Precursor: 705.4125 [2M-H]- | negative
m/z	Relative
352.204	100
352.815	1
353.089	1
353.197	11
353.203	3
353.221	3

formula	C21H27N3O2
fragments	352.204 C21H26N3O2-
instrument	Bruker timsTOF Pro 2
collision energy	40 eV
ccs	261.1
